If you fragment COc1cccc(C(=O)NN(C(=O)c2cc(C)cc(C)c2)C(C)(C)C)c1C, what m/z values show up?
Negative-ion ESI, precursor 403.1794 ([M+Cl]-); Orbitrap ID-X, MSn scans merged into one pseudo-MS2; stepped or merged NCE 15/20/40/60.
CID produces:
44.998 (857), 105.071 (161, C8H9-), 149.060 (653, C9H9O2-), 367.201 (999, C22H27N2O3-)
